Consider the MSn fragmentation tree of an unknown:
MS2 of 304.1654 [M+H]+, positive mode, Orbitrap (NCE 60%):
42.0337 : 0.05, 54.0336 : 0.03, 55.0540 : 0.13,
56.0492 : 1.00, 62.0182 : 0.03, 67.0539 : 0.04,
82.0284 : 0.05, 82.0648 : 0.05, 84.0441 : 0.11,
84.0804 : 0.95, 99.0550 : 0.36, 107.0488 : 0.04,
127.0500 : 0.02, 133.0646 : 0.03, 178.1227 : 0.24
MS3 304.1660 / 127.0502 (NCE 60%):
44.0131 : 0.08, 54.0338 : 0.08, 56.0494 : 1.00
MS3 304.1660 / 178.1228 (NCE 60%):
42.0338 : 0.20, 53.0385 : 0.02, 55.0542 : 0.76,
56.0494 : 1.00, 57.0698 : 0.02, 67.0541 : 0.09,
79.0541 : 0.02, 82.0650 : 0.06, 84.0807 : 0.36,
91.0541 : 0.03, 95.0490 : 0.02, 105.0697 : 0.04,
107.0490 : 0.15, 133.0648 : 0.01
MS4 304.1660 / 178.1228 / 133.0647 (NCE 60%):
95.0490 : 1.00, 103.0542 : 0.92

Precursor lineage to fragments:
C16H22N3O3+, minus C11H15NO gives C5H7N2O2+
C16H22N3O3+, minus C5H6N2O2 gives C11H16NO+, minus C2H7N gives C9H9O+
{"formula": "C16H21N3O3", "smiles": "NC(=O)NC1(C(=O)N2CCC(c3ccc(O)cc3)CC2)CC1"}
